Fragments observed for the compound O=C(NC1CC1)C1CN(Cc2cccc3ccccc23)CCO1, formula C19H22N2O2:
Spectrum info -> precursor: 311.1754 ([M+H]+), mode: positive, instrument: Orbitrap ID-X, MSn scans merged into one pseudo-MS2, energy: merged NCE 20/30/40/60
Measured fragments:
ProductMz	Height
63.0229	8
65.0385	8
89.0385	12
91.0542	7
115.0541	74
141.0697	100
311.1755	9
